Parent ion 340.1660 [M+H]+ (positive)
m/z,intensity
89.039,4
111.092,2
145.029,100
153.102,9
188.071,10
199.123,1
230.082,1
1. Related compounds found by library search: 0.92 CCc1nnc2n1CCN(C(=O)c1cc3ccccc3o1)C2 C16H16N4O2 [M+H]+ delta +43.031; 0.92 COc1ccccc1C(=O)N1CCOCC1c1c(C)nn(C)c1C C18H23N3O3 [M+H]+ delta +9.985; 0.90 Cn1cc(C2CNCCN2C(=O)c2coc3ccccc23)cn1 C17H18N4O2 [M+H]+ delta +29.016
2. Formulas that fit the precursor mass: C19H21N3O3 (+1.3 ppm), C14H22ClN7O (+3.8 ppm), C9H22ClF4N7 (+7.6 ppm), C16H25N3O3S (-8.7 ppm), C14H19F2N7O (-9.4 ppm); 45 CHNOPSFCl formulas within 10 ppm
3. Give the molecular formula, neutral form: C19H21N3O3
4. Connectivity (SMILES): n1(C)nc(C)c(C2COCCN2C(=O)c2cc3ccccc3o2)c1C
5. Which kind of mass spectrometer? Bruker timsTOF Pro 2
6. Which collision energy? 40 eV
7. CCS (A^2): 185.4
